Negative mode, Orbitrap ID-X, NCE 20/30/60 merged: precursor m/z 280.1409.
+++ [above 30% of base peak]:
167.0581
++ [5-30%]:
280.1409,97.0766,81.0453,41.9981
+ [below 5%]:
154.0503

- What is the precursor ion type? [M-H]-
- Provide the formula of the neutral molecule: C12H19N5O3
- The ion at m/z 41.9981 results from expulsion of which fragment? C11H18N4O2
- Best-matching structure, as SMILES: CC(C)(C)n1nnc(C(=O)N2CCCCC2C(=O)O)n1
